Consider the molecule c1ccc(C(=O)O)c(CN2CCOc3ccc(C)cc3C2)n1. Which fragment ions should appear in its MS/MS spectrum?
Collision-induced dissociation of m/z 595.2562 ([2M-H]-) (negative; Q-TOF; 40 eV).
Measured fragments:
**INTENSE (> 30 %)** 297.125
**MODERATE (5–30 %)** 92.051, 133.077, 253.136
**FAINT (≤ 5 %)** 121.066
